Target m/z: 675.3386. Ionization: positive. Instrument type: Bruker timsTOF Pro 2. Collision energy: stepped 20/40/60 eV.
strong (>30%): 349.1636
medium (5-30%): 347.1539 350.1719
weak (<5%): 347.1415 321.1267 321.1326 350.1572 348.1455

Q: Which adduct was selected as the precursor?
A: [2M+Na]+
Q: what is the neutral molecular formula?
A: C18H22N4O2
Q: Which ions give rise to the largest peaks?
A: 349.1636 C18H22N4NaO2+, 321.1326 C16H18N4NaO2+
Q: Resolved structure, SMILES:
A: Cn1c(CNC(=O)C2OCCc3ccccc32)nnc1C1CCC1
